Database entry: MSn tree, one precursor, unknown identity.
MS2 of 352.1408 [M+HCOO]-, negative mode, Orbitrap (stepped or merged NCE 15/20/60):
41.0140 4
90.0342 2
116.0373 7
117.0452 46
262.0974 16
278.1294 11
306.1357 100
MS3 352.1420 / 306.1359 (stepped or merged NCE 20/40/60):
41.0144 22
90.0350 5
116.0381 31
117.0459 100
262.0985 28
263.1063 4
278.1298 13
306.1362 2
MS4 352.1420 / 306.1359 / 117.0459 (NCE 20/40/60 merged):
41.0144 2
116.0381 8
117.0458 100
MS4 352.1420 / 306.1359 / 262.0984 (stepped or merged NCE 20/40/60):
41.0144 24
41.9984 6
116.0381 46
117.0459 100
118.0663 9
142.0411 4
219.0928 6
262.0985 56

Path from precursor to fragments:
C18H18N5O3-, minus CH2O2 gives C17H16N5O-, minus CH4N2 gives C16H12N3O-
Formula: C17H17N5O
Smiles: CC(C)c1ccc(NC(=O)c2cccc(-n3cnnn3)c2)cc1
